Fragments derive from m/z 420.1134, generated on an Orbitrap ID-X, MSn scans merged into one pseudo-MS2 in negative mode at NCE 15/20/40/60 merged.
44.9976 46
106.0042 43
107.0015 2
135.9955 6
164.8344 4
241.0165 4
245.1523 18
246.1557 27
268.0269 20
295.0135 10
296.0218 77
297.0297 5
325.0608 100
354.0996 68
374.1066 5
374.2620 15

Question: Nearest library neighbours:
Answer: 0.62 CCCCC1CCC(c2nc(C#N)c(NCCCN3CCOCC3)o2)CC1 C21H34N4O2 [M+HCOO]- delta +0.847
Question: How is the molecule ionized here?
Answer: [M+HCOO]-
Question: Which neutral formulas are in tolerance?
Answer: C19H19ClFN3O2 (+0.6 ppm), C12H19ClFN9S (-1.3 ppm), C11H26ClN5O3S2 (-3.6 ppm), C21H18N3O2P (+4.1 ppm); 52 CHNOPSFCl formulas within 5 ppm
Question: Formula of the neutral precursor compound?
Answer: C19H19ClFN3O2
Question: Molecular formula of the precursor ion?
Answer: C20H20ClFN3O4-
Question: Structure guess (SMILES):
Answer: CCOc1cc2ncnc(NCc3c(F)cccc3Cl)c2cc1OCC
Question: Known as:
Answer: N-(2-chloro-6-fluorobenzyl)-6,7-diethoxyquinazolin-4-amine
